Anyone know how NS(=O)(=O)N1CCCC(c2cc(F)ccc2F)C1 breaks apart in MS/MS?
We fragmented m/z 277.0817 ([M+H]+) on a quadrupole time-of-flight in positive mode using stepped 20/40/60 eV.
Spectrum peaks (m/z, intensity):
strong (>30%): 109.0072 127.0359 [C7H5F2+] 277.0816 [C11H15F2N2O2S+]
medium (5-30%): 79.9801 [H2NO2S+] 101.0201 133.0448 [C9H6F+] 153.0513 [C9H7F2+] 167.0668 [C10H9F2+] 181.0826 [C11H11F2+] 196.0945 [C11H12F2N+] 201.0467
weak (<5%): 107.0293 [C7H4F+] 151.0360 [C9H5F2+]
CCS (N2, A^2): 160.1
